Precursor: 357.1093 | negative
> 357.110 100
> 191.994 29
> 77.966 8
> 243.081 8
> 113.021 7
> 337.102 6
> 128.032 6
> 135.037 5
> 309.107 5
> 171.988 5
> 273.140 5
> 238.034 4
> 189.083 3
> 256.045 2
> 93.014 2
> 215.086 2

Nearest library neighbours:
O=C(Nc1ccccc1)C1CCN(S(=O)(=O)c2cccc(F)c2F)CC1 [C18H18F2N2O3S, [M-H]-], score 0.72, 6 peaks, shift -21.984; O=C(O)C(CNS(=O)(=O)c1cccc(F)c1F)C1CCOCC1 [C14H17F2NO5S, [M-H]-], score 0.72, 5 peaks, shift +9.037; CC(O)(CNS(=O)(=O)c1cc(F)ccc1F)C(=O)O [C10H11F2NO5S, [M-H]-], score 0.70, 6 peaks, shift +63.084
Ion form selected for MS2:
[M-H]-
Exact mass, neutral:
358.1163
Which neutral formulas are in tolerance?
C16H20F2N2O3S (+0.9 ppm), C13H21F3N2O4S (-2.3 ppm), C14H22F3O5P (+2.5 ppm); 101 CHNOPSFCl formulas within 10 ppm
What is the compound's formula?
C16H20F2N2O3S
Losses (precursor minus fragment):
FH (hydrogen fluoride) to 337.102
DBE:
7
Which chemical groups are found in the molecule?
amide, sulfonamide, benzene ring, aryl fluoride
Can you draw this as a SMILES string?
O=S(=O)(NC1(C(=O)NCC2CC2)CCCC1)c1cccc(F)c1F
Instrument:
Bruker timsTOF Pro 2
Energy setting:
20/40/60 eV combined
CCS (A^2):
178.0
